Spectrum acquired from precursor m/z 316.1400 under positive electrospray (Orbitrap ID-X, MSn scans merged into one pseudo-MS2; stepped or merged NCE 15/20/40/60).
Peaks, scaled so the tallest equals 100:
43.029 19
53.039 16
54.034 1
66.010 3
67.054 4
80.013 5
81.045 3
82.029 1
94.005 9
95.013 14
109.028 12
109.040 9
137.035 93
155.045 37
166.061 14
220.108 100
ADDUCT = [M+H]+
FORMULA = C15H17N5O3
SMILES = Cn1nc(C(=O)N2CCCC(Oc3cccnn3)C2)ccc1=O
